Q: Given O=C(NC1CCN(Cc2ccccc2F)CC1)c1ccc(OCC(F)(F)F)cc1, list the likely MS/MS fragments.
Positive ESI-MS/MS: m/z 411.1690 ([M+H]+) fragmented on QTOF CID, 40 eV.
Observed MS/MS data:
| mz | relative abundance | ion |
| :--- | :--- | :--- |
| 203.032 | 100 | C9H6F3O2+ |
| 109.045 | 65 | C7H6F+ |
| 192.119 | 54 |  |
| 411.169 | 6 | C21H23F4N2O2+ |
| 286.105 | 4 | C14H15F3NO2+ |
| 190.104 | 2 |  |
